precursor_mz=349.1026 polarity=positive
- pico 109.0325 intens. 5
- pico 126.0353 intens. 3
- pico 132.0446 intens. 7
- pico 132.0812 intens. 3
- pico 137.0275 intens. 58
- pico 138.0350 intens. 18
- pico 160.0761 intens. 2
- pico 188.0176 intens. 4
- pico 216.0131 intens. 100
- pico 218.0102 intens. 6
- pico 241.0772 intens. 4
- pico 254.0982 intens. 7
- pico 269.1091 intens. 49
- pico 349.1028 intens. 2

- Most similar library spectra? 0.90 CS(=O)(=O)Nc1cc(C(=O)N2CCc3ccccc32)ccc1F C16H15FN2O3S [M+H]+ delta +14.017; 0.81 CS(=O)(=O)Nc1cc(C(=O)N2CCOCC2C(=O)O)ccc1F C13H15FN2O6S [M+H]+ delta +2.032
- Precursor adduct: [M+H]+
- What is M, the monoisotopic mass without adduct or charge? 348.0944
- Formula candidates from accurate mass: C14H18F2N2O4S (-0.6 ppm), C17H17FN2O3S (+2.7 ppm), C13H16F3N4O2P (-2.8 ppm), C17H17F5S (-5.1 ppm); 108 CHNOPSFCl formulas within 10 ppm
- Identify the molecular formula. C17H17FN2O3S
- Annotate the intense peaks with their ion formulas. 269.1091 C16H14FN2O+; 254.0982 C16H13FNO+; 241.0772 C14H10FN2O+; 216.0131 C8H7FNO3S+; 188.0176 C7H7FNO2S+; 138.0350 C7H5FNO+; 132.0446 C8H6NO+
- So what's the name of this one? N-[2-fluoro-5-(1,2,3,4-tetrahydroquinoline-1-carbonyl)phenyl]methanesulfonamide
- Write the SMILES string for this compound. N(c1cc(C(=O)N2CCCc3ccccc32)ccc1F)S(C)(=O)=O
- Instrument: Bruker timsTOF Pro 2
- Energy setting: 40 eV
- CCS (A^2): 175.1
